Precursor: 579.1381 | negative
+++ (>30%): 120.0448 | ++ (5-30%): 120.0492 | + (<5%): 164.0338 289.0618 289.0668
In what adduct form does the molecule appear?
[2M-H]-
Composition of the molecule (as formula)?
C14H14N2O3S
Translate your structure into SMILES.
s1c(C)nc(C)c1CNC(=O)c1cccc(C(=O)O)c1
MS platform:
Bruker timsTOF Pro 2
Which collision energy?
60 eV
Collision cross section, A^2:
236.1
